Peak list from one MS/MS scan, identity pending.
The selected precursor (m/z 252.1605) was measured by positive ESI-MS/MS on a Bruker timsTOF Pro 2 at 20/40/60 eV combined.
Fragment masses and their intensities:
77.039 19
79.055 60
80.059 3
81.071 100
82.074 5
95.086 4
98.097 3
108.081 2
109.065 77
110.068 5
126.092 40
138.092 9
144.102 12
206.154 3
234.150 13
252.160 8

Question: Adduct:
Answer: [M+H]+
Question: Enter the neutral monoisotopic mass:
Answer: 251.1521
Question: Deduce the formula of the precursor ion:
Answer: C14H22NO3+
Question: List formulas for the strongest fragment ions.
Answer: 234.150 C14H20NO2+; 144.102 C7H14NO2+; 138.092 C8H12NO+; 126.092 C7H12NO+; 109.065 C7H9O+; 81.071 C6H9+; 79.055 C6H7+; 77.039 C6H5+
Question: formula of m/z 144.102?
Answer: C7H14NO2+
Question: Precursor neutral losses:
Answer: H2O (water) to 234.150
Question: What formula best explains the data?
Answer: C14H21NO3
Question: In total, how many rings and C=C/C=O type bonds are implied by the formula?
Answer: 5
Question: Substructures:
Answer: carboxylic acid; amide
Question: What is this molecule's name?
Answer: 2-(cyclopropylmethyl)-3-({spiro[2.3]hexan-5-yl}formamido)propanoic acid
Question: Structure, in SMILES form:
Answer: O=C(O)C(CNC(=O)C1CC2(CC2)C1)CC1CC1
